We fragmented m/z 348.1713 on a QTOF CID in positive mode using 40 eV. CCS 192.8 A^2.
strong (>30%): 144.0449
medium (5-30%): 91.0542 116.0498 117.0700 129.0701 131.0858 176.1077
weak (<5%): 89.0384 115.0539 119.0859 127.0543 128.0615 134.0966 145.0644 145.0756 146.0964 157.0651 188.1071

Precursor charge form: [M+H]+
Monoisotopic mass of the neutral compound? 347.1634
Precursor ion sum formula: C21H22N3O2+
What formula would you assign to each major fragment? 176.1077 C11H14NO+, 144.0449 C9H6NO+, 131.0858 C10H11+, 116.0498 C8H6N+, 91.0542 C7H7+
Q: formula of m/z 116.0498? C8H6N+
Product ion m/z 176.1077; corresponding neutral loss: C10H8N2O
Are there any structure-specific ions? 91.0542 = benzyl/tropylium
Composition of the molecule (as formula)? C21H21N3O2
In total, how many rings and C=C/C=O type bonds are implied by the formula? 13
What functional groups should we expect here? amide, lactam, nitrile, benzene ring
Top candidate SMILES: Cc1ccc(C(=O)NCC2CC(=O)N(C)C2c2ccccc2)cc1C#N
Which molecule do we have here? 3-cyano-4-methyl-N-{[(2R,3S)-1-methyl-5-oxo-2-phenylpyrrolidin-3-yl]methyl}benzamide
